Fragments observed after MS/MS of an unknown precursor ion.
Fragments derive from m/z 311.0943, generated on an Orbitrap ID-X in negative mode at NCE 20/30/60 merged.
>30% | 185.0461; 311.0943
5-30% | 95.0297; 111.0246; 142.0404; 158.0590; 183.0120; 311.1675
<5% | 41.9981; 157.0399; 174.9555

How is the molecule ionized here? [M-H]-. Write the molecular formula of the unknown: C16H13FN4O2. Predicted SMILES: COc1ccc(F)cc1C(=O)Nc1cccc(-c2ncn[nH]2)c1.
